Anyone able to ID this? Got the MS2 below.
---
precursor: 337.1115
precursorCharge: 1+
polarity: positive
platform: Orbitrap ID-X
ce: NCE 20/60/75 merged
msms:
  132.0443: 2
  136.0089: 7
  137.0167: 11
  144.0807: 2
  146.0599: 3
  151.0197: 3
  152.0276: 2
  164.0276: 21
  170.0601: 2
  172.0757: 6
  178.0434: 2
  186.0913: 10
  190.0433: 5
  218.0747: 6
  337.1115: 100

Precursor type [M+H]+; M(neutral) = 337.1115 - 1.0073 = 336.1042 Da.
Neutral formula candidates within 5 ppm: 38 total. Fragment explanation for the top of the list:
C8H20ClF2N6O2P +0.1 ppm, 94%
C18H16N4OS -0.8 ppm, 100%
C15H17FN4O2S -4.2 ppm, 100%
Tied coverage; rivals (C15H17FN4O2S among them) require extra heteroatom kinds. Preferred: C18H16N4OS, -0.8 ppm, RDBE 13.
Annotated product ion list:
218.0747 C11H12N3S+, loss of C7H5NO
190.0433 C9H8N3S+, loss of C9H9NO
186.0913 C12H12NO+, loss of C6H5N3S
172.0757 C11H10NO+, loss of C7H7N3S
164.0276 C7H6N3S+, loss of C11H11NO
137.0167 C6H5N2S+, loss of C12H12N2O
136.0089 C6H4N2S+, loss of C12H13N2O
Structure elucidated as c1ccc2oc(C3CCCN(c4nc5cnccc5s4)C3)nc2c1; its formula is C18H16N4OS.
